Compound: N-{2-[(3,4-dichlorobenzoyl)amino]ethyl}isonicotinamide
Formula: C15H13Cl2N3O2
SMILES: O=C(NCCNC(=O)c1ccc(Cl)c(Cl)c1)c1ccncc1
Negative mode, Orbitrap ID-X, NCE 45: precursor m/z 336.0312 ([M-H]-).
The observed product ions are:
41.998 100 CNO-
121.040 52
187.967 21
